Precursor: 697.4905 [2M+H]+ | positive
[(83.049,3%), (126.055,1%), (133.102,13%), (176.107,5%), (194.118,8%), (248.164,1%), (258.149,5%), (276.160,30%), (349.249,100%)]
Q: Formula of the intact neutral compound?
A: C20H32N2O3
Q: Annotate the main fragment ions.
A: 349.249 C20H33N2O3+, 276.160 C16H22NO3+, 133.102 C10H13+
Q: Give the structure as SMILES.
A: CCN(CC)Cc1ccc(C(=O)NCC2CCC3(CCCCC3)O2)o1
Q: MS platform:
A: Bruker timsTOF Pro 2
Q: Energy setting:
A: 40 eV
Q: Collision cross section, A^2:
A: 261.1
